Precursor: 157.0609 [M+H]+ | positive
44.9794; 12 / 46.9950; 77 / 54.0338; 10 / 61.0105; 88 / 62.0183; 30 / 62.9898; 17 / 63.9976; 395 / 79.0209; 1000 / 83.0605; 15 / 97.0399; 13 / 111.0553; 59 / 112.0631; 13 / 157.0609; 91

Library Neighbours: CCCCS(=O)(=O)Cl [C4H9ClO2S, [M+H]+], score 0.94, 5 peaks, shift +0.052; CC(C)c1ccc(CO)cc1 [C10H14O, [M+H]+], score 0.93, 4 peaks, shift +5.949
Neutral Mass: 156.0535
Formula: C6H8N2O3
Fragments: 111.0553 C5H7N2O+
Smiles: Cn1cncc1C(O)C(=O)O
Instrument: Orbitrap ID-X
Collision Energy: merged NCE 20/30/45/60
